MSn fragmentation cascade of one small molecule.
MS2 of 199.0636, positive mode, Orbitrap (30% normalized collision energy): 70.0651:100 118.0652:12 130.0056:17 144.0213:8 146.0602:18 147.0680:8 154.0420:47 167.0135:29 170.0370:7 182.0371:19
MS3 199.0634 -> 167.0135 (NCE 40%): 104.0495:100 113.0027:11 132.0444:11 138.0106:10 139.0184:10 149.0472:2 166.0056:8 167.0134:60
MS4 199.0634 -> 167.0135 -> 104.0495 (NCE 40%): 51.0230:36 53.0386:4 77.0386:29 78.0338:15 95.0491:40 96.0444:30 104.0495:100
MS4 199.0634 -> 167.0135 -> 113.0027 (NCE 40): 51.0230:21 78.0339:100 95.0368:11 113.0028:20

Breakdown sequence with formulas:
C9H12ClN2O+ -(CH6N)-> C8H6ClNO+ -(CClO)-> C7H6N+
Precursor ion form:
[M+H]+
Proposed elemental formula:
C9H11ClN2O
What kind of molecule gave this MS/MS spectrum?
Organooxygen compounds / Ethers
Annotated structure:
Clc1ccc(OCC2CCN2)cn1
Compound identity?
Tebanicline
